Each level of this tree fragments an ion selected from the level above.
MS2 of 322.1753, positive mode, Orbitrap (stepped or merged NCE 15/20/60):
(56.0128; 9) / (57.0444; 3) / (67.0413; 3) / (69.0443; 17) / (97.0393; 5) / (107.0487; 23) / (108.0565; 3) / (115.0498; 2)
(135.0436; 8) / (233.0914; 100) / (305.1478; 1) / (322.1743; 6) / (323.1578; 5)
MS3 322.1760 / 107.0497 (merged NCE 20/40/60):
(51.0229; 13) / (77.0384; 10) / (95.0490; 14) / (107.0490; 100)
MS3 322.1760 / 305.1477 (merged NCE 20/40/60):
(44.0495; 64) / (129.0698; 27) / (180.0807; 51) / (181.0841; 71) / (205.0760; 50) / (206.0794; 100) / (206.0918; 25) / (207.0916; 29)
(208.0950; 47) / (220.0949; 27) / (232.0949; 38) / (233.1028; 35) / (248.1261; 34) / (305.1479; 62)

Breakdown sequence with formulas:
C16H24N3O4+, minus C9H17N3O3 gives C7H7O+
C16H24N3O4+, minus H3N gives C16H21N2O4+
Q: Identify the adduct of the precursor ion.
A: [M+H]+
Q: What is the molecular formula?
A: C16H23N3O4
Q: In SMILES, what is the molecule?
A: COc1cc(CNC(C)(C)CO)ccc1OCc1nc(C)no1
